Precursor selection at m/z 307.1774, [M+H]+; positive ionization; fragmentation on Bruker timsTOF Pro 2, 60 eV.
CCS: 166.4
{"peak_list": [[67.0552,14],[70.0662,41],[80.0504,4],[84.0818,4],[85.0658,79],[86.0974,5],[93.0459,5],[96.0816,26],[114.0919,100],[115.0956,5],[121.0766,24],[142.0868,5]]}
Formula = C15H22N4O3
Smiles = Cc1nccnc1CCNC(=O)CN1CCCCC(O)C1=O
Name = 2-(3-hydroxy-2-oxoazepan-1-yl)-N-[2-(3-methylpyrazin-2-yl)ethyl]acetamide
